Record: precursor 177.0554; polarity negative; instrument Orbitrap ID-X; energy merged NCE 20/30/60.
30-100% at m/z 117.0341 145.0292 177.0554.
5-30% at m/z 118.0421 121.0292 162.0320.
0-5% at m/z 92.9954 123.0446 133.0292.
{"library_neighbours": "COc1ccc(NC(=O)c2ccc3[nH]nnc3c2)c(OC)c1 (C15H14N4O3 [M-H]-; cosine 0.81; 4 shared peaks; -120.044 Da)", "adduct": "[M-H]-", "formula": "C10H10O3", "fragments": "162.0320 C9H6O3-; 145.0292 C9H5O2-; 133.0292 C8H5O2-; 118.0421 C8H6O-; 117.0341 C8H5O-", "class": "Cinnamic acids and derivatives / Hydroxycinnamic acids and derivatives", "np_class": "Shikimates and Phenylpropanoids; Phenylpropanoids (C6-C3); Cinnamic acids and derivatives", "smiles": "COC(=O)C=Cc1ccc(O)cc1", "name": "Methyl 4-hydroxycinnamate"}
